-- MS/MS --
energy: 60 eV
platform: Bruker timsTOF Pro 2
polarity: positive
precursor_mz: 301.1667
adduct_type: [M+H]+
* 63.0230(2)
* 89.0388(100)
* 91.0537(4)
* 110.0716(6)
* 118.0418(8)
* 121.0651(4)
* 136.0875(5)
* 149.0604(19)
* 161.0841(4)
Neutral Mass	300.1586
Precursor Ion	C16H21N4O2+
Fragments	161.0841 C8H9N4+; 149.0604 C9H9O2+; 136.0875 C7H10N3+; 121.0651 C8H9O+; 118.0418 C6H4N3+; 110.0716 C5H8N3+; 91.0537 C7H7+; 89.0388 C7H5+
Diagnostic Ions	91.0537 = benzyl/tropylium
Formula	C16H20N4O2
Rdbe	9
Groups	amide, methoxy, aniline nitrogen, benzene ring
Smiles	COCc1ccc(C(=O)NCCNc2ccc(C)nn2)cc1
Name	4-(methoxymethyl)-N-{2-[(6-methylpyridazin-3-yl)amino]ethyl}benzamide
